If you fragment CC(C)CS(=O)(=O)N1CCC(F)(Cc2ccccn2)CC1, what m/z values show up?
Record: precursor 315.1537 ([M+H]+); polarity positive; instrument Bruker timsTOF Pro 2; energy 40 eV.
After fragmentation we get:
82.066 44 C5H8N+
86.097 22
92.050 24
93.058 208
117.058 202
130.066 437
131.074 300
143.074 207
144.082 242
145.089 224 C10H11N+
146.097 981
156.082 96
158.098 999
173.109 55
295.148 165 C15H23N2O2S+
